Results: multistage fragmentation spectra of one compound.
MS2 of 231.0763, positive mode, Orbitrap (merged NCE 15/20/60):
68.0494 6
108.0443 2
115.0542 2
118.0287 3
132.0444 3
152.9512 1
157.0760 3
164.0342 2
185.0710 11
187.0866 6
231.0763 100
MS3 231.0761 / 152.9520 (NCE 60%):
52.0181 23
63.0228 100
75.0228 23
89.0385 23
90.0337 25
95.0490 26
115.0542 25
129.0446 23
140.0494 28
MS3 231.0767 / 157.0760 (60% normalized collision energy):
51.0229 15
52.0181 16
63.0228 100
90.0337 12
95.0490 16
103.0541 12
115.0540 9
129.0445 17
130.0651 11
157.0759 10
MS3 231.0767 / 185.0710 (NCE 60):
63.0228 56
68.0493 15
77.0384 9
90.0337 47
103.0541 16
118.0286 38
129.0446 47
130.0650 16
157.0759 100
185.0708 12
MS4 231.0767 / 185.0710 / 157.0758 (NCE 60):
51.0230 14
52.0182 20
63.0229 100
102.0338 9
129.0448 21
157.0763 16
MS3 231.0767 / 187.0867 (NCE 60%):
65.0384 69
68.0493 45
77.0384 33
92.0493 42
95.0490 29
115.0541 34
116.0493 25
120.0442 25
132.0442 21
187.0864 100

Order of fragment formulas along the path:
C12H11N2O3+, minus C2H2O3 gives C10H9N2+
C12H11N2O3+, minus CH2O2 gives C11H9N2O+, minus CO gives C10H9N2+
C12H11N2O3+, minus CO2 gives C11H11N2O+
Adduct	[M+H]+
Formula	C12H10N2O3
Smiles	OC(=O)c1ccc2c(=O)n3c(nc2c1)CCC3
